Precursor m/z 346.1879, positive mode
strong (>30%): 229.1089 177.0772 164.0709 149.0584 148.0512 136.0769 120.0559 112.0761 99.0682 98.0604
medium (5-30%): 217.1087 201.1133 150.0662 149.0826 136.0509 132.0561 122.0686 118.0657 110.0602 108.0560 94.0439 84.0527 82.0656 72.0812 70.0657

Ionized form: [M+H]+
Candidate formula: C17H23N5O3
Which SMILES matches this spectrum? O=C(N1CCCC1)C1(O)CCCN(Cc2cc(=O)n3nccc3[nH]2)C1
Library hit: 5-{[3-hydroxy-3-(pyrrolidine-1-carbonyl)piperidin-1-yl]methyl}-4H,7H-pyrazolo[1,5-a]pyrimidin-7-one
Instrument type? Bruker timsTOF Pro 2
CE: 60 eV
Collision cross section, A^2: 182.5
